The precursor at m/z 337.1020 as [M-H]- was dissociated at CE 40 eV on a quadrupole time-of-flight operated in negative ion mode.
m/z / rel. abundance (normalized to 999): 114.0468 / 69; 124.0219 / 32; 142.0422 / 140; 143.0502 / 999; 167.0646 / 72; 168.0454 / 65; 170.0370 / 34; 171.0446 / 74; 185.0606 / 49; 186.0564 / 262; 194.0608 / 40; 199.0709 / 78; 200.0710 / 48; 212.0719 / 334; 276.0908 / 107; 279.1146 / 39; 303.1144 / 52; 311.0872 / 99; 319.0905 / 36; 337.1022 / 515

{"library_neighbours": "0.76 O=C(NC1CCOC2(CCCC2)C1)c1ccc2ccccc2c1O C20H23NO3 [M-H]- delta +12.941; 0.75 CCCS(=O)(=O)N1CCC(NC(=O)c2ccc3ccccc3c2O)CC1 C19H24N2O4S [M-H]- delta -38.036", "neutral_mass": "338.1089", "formula": "C19H18N2O2S", "fragments": "311.0872 C17H15N2O2S-, 212.0719 C13H10NO2-, 186.0564 C11H8NO2-, 171.0446 C11H7O2-, 167.0646 C8H11N2S-, 143.0502 C10H7O-, 142.0422 C10H6O-, 114.0468 C9H6-", "smiles": "O=C(c1cc2ccccc2cc1O)N1CCC(c2nccs2)CC1"}
